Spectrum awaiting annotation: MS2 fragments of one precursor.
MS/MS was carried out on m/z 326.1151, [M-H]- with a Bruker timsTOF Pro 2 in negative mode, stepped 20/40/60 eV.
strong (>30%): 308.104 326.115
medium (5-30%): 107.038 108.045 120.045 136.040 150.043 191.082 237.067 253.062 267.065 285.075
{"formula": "C17H17N3O4", "smiles": "c1cc(CN(C(=O)c2c[nH]c(C)cc2=O)C2CC2)ccc1[N+](=O)[O-]", "name": "N-cyclopropyl-6-methyl-N-[(4-nitrophenyl)methyl]-4-oxo-1,4-dihydropyridine-3-carboxamide"}
